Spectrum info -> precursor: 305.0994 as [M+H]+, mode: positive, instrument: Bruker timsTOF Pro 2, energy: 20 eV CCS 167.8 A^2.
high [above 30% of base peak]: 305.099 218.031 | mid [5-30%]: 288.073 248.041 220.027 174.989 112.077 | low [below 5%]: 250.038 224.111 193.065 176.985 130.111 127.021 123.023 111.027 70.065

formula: C12H20N2O3S2
smiles: Cc1cc(S(=O)(=O)N2CCOC(C(C)N)C2)sc1C
